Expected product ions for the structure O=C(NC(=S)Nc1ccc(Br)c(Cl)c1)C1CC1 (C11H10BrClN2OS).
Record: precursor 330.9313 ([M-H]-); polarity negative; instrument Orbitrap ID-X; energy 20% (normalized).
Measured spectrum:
5–30 %:
330.930, 245.878, 228.916, 203.921
> 30 %:
271.947, 84.045, 57.975
